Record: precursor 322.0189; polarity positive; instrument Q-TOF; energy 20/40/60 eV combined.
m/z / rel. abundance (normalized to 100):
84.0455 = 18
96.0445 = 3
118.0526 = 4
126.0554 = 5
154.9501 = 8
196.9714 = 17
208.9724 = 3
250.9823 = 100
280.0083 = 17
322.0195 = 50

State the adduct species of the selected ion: [M+H]+. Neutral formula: C13H12BrN3O2. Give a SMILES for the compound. CC(=O)N1CC(c2nc(-c3ccccc3Br)no2)C1.
